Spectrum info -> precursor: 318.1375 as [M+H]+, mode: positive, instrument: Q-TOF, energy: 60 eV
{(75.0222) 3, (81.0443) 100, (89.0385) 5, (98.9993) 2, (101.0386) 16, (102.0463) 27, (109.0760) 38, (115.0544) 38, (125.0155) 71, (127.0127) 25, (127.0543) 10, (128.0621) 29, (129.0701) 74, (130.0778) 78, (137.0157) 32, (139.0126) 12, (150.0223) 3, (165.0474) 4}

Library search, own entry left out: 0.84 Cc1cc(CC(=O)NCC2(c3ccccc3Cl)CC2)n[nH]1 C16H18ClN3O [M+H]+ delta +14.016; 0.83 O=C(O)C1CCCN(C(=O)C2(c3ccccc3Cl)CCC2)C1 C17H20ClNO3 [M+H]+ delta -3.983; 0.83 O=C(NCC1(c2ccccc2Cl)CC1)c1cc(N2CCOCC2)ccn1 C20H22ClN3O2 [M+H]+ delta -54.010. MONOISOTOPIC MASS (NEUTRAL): 317.1295. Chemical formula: C17H20ClN3O. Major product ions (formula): 130.0778 C10H10+; 129.0701 C10H9+; 81.0443 C4H5N2+. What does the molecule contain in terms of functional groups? amide, benzene ring, pyrazole, aryl chloride. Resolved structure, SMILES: CCn1ccc(CNC(=O)C2(c3cccc(Cl)c3)CCC2)n1.
